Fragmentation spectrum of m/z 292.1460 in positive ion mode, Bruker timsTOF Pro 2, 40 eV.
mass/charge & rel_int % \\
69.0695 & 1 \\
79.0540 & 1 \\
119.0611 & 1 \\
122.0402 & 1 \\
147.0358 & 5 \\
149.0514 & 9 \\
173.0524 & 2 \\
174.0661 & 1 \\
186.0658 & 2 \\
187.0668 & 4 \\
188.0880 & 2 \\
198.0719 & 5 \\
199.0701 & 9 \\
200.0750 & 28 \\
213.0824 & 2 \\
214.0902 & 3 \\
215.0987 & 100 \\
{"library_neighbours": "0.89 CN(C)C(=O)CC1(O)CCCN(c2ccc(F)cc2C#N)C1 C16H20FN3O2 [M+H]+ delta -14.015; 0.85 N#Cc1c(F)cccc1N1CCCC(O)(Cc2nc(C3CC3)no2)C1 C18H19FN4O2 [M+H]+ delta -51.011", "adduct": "[M+H]+", "candidate_formulas": "C15H18FN3O2 (+1.4 ppm), C14H23ClFNO2 (-4.8 ppm), C8H15F2N9O (+6.7 ppm); 18 CHNOPSFCl formulas within 10 ppm", "formula": "C15H18FN3O2", "groups": "amide; alcohol; aniline nitrogen; nitrile; benzene ring; piperidine; aryl fluoride", "smiles": "CNC(=O)CC1(O)CCCN(c2ccc(F)cc2C#N)C1"}
